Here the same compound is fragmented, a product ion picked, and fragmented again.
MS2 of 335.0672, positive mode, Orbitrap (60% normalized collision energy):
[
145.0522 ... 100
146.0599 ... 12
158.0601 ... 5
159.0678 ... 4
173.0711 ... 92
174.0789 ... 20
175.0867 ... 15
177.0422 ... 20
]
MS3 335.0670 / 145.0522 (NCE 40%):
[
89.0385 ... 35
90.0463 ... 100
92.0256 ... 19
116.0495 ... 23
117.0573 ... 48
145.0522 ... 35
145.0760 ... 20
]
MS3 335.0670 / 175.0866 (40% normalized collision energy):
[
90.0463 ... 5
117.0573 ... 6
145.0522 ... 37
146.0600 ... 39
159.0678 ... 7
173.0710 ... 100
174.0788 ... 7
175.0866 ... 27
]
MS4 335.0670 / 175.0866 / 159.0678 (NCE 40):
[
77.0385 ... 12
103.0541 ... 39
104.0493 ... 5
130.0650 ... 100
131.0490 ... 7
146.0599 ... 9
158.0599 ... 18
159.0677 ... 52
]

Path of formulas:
C13H14F3N2O3S+, minus C4H7F3NO2S gives C9H7NO+
C13H14F3N2O3S+, minus C3H3F3O2S gives C10H11N2O+, minus H2N gives C10H9NO+
ADDUCT	[M+H]+
FORMULA	C13H13F3N2O3S
SMILES	O=S(=O)(CCC(F)(F)F)NCc1cncc(-c2ccco2)c1
